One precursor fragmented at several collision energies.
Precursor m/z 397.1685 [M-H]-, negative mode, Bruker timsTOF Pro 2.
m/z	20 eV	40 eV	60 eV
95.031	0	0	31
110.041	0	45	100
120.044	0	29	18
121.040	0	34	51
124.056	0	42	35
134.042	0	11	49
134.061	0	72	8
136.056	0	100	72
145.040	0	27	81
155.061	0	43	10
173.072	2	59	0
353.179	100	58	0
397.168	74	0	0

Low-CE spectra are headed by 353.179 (C20H22FN4O-); high-CE spectra are headed by 110.041 (C6H5FN-).
Q: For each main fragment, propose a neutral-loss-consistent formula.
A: 353.179 C20H22FN4O-; 173.072 C10H9N2O-; 155.061 C10H7N2-; 145.040 C8H5N2O-; 136.056 C8H7FN-; 134.061 C8H8NO-; 134.042 C8H5FN-; 124.056 C7H7FN-
Q: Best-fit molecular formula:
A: C21H23FN4O3
Q: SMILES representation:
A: O=C(O)c1ccc(C(=O)NC2(CN3CCN(c4ccc(F)cc4)CC3)CC2)nc1
Q: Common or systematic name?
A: 6-[(1-{[4-(4-fluorophenyl)piperazin-1-yl]methyl}cyclopropyl)carbamoyl]pyridine-3-carboxylic acid
